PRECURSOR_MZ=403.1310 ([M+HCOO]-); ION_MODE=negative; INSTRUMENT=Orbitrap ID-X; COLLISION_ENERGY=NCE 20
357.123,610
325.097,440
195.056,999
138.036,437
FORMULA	C19H19FN2O4
PRECURSOR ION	C20H20FN2O6-
SMILES	COC(=O)C(Cc1ccccc1)NC(=O)CNC(=O)c1ccc(F)cc1
